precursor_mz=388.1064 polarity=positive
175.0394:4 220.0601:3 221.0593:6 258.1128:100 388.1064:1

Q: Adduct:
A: [M+H]+
Q: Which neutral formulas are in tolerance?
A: C13H23Cl2F4NO3 (0.0 ppm), C19H18ClN3O4 (+1.4 ppm), C13H22FNO9S (-2.1 ppm), C8H21Cl2F2N7O4 (-2.3 ppm), C15H22ClF3NO3P (+3.4 ppm); 71 CHNOPSFCl formulas within 5 ppm
Q: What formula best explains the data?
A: C19H18ClN3O4
Q: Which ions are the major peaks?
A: 258.1128 C15H16NO3+, 175.0394 C10H7O3+
Q: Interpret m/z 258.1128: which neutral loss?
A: C4H3ClN2O
Q: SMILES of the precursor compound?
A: c12oc(C(=O)N3CCCC(Oc4ncc(Cl)cn4)C3)cc1cccc2OC
Q: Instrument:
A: Orbitrap ID-X
Q: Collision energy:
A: 15% (normalized)
